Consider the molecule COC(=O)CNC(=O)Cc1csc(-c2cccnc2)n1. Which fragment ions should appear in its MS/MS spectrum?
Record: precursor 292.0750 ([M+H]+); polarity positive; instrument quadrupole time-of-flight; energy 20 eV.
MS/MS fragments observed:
INTENSE, >30%: [175.033, 203.028, 232.055, 292.075]
MODERATE, 5-30%: [246.071, 260.050, 274.065]
FAINT, <5%: [90.055]
